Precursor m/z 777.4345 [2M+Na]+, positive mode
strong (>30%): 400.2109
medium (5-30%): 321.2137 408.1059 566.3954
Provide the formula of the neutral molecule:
C22H27N5O
Fragment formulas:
400.2109 C22H27N5NaO+
Instrument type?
Bruker timsTOF Pro 2
Which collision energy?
20 eV
CCS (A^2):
274.2
